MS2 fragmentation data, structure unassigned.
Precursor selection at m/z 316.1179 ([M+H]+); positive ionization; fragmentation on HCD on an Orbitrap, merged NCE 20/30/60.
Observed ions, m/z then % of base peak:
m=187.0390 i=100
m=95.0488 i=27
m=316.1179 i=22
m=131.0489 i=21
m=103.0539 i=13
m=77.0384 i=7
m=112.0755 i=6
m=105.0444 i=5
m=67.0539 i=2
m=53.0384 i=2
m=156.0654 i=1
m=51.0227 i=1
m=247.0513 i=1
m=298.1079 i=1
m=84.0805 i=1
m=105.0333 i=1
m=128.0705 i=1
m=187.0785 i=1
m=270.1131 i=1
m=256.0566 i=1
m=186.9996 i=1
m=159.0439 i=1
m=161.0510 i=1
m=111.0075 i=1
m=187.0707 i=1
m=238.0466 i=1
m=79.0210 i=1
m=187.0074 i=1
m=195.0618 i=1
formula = C17H17NO5
smiles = O=C(O)C1CCN(C(=O)c2ccc(Oc3ccccc3)o2)CC1
